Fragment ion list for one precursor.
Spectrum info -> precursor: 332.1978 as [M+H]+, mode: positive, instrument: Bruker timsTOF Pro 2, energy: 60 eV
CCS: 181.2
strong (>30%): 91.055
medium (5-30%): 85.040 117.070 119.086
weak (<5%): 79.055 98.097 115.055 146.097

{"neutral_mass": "331.1896", "diagnostic_ions": "91.055 = benzyl/tropylium", "formula": "C18H25N3O3", "smiles": "CC1CCC(O)CN1C(=O)CN1CCC(c2ccccc2)NC1=O"}
